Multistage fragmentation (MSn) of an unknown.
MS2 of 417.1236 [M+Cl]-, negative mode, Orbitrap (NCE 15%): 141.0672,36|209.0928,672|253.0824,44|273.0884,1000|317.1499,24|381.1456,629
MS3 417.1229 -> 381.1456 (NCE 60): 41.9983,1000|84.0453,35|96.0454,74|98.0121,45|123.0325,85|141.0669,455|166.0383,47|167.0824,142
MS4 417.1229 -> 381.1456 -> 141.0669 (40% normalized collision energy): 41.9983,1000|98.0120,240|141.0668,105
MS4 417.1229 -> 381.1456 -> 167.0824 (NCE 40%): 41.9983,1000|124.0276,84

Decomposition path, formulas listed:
C18H23ClFN2O6- -(ClH)-> C18H22FN2O6- -(C12H13FO4)-> C6H9N2O2-
C18H23ClFN2O6- -(ClH)-> C18H22FN2O6- -(C10H11FO4)-> C8H11N2O2-
Formula: C18H23FN2O6
Smiles: CC(C)C(NC(=O)OCc1ccccc1)C(=O)NC(CC(=O)O)C(=O)CF
